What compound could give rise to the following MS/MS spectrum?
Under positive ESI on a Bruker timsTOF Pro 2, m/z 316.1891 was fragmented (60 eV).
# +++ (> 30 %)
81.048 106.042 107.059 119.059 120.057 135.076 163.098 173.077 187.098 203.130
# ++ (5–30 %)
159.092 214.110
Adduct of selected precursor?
[M+H]+
Which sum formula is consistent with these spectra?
C15H21N7O
SMILES:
COC1CN(c2cc(NC3CC3)ncn2)CC1c1cn(C)nn1
Putative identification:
N-cyclopropyl-6-[(3S,4S)-3-methoxy-4-(1-methyl-1H-1,2,3-triazol-4-yl)pyrrolidin-1-yl]pyrimidin-4-amine
